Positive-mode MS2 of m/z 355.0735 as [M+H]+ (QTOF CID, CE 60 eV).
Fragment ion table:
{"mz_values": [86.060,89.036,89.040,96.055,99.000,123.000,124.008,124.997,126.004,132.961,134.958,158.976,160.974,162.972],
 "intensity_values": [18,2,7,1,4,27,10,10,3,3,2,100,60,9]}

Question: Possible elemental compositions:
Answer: C15H16Cl2N4O2 (+3.4 ppm), C19H12F2N2OS (+6.7 ppm), C13H9F3N6O3 (-7.3 ppm), C18H14ClF3O2 (+7.9 ppm); 140 CHNOPSFCl formulas within 10 ppm
Question: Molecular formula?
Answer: C15H16Cl2N4O2
Question: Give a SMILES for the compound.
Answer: O=C(Nc1ccnn1Cc1cccc(Cl)c1Cl)C1CNCCO1
